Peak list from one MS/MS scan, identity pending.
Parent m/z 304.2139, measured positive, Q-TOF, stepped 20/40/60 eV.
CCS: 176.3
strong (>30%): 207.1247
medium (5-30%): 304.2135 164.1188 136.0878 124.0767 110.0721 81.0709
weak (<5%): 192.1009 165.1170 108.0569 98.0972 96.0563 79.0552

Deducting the [M+H]+ adduct from the precursor gives 304.2139 - 1.0073 = 303.2066 Da.
Formula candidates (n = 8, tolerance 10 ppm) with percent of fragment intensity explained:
C16H25N5O +2.4 ppm, 100%
C14H30N3O2P -3.1 ppm, 83%
C15H29NO5 +6.8 ppm, 74%
On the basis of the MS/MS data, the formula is C16H25N5O (+2.4 ppm; 7 rings and double bonds).
Diagnostic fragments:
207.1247 C10H15N4O+, loss of C6H11N
164.1188 C9H14N3+, loss of C7H12N2O
136.0878 C7H10N3+, loss of C9H16N2O
124.0767 C7H10NO+, loss of C9H16N4
110.0721 C5H8N3+, loss of C11H18N2O
98.0972 C6H12N+, loss of C10H14N4O
81.0709 C6H9+, loss of C10H17N5O
Substructures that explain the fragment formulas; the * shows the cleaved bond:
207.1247 *C(=O)NC1CCCN(c2ccnn2C)C1
164.1188 *C1CCCN(c2ccnn2C)C1
124.0767 *C(=O)N1CCC=C(C)C1
98.0972 *N1CCC=C(C)C1
The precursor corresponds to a C16H25N5O species with structure n1(C)nccc1N1CCCC(NC(=O)N2CCC=C(C)C2)C1.
